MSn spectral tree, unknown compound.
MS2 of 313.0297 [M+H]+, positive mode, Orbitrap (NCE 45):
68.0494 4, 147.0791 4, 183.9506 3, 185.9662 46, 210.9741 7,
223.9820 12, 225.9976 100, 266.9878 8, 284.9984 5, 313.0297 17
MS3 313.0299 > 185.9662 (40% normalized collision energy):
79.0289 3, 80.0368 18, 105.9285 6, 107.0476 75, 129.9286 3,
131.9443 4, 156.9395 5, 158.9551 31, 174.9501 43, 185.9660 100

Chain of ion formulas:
C11H14BrN4O2+ -(C6H9NO2)-> C5H5BrN3+
1. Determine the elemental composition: C11H13BrN4O2
2. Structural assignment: O=C1OCCN1C1CCN(c2ncc(Br)cn2)C1
